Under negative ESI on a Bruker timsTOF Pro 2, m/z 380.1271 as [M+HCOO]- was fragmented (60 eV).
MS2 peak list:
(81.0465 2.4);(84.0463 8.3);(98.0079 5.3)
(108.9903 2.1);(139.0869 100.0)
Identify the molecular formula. C14H20F3N3OS. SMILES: Cc1ncc(CN2CCC(NC(=O)CC(F)(F)F)C(C)C2)s1.
